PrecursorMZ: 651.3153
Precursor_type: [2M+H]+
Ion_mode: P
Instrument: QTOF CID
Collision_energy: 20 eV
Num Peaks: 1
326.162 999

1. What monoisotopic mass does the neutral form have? 325.1539
2. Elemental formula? C17H19N5O2
3. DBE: 11
